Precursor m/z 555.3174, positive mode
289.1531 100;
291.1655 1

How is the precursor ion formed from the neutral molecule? [2M+Na]+
MolecularFormula: C14H22N2O3
Instrument: Bruker timsTOF Pro 2
CE: stepped 20/40/60 eV
CCS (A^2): 231.6
